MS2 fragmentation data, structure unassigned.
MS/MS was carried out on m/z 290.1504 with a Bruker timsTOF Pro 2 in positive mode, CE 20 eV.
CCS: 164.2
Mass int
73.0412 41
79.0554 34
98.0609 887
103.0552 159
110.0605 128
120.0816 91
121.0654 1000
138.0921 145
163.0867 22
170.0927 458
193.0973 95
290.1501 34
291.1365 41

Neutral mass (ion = [M+H]+): 290.1504 - 1.0073 = 289.1431 Da.
We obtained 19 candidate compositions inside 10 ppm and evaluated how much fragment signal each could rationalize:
C8H19N9OS -0.7 ppm, 99%
C15H19N3O3 +1.7 ppm, 99%
C10H20ClN7O +4.6 ppm, 93%
C9H20N7O2P +5.2 ppm, 99%
C8H16FN9O2 +7.0 ppm, 99%
Fragment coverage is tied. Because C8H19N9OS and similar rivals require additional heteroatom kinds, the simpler C15H19N3O3 is chosen (+1.7 ppm; RDBE 8).
Reading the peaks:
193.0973 C10H13N2O2+, loss of C5H7NO
170.0927 C7H12N3O2+, loss of C8H8O
138.0921 C8H12NO+, loss of C7H8N2O2
121.0654 C8H9O+, loss of C7H11N3O2
120.0816 C8H10N+, loss of C7H10N2O3
110.0605 C6H8NO+, loss of C9H12N2O2
103.0552 C8H7+, loss of C7H13N3O3
98.0609 C5H8NO+, loss of C10H12N2O2
73.0412 C2H5N2O+, loss of C13H15NO2
Substructures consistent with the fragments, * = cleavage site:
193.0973 *CNC(=O)NC(CO)c1ccccc1
170.0927 *NC(=O)NCc1c(C)noc1C
138.0921 *NC(CO)c1ccccc1
121.0654 *C(CO)c1ccccc1
Matched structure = 3-[(3,5-dimethyl-1,2-oxazol-4-yl)methyl]-1-(2-hydroxy-1-phenylethyl)urea, C15H19N3O3, Cc1noc(C)c1CNC(=O)NC(CO)c1ccccc1
